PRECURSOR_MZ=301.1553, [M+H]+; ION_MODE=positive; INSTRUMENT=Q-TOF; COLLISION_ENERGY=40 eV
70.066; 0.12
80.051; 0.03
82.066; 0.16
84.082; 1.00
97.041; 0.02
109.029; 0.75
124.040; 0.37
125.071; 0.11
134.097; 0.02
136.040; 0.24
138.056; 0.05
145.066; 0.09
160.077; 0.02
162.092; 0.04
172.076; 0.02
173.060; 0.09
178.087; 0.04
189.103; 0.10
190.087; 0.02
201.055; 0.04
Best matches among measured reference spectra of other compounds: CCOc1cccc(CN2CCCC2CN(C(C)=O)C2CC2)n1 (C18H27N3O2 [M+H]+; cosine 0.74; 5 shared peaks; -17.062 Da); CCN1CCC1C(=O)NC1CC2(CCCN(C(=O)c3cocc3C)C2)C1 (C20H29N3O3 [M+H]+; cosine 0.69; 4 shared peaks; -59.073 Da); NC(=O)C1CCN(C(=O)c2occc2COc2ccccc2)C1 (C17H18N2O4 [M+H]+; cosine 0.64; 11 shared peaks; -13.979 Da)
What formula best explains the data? C17H20N2O3
Write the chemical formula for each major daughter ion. 124.040 C6H6NO2+; 109.029 C6H5O2+; 84.082 C5H10N+
Proposed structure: O=C(NCC1CCCN1)c1occc1COc1ccccc1
Give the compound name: 3-(phenoxymethyl)-N-[(pyrrolidin-2-yl)methyl]furan-2-carboxamide
